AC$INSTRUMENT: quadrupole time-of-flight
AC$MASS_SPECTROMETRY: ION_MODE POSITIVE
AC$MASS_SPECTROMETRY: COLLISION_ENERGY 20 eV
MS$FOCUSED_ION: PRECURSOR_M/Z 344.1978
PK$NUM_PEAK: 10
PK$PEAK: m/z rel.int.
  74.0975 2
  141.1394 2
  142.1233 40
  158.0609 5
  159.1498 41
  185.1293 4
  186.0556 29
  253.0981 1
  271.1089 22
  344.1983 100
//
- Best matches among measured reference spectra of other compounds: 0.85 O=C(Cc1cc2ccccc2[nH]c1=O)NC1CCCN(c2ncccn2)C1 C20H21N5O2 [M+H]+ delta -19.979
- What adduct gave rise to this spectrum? [M+H]+
- Which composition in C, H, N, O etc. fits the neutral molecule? C19H25N3O3
- Enter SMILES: N(CCCC(=O)N(CC)CC)C(=O)Cc1cc2ccccc2c(=O)[nH]1
